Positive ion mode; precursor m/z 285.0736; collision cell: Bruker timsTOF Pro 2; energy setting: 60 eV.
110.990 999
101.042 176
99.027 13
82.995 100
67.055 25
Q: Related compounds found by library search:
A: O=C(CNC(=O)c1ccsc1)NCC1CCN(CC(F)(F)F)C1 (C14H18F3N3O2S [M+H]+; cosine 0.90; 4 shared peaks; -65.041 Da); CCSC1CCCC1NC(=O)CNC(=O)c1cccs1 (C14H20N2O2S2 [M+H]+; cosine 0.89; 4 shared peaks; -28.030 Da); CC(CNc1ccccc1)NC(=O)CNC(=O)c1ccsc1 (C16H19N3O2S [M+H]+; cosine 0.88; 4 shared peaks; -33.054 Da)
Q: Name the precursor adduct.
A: [M+H]+
Q: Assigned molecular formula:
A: C12H16N2O2S2
Q: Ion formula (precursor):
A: C12H17N2O2S2+
Q: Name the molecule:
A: N-[(thiolan-2-yl)methyl]-2-[(thiophen-2-yl)formamido]acetamide
Q: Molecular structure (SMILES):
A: O=C(CNC(=O)c1cccs1)NCC1CCCS1
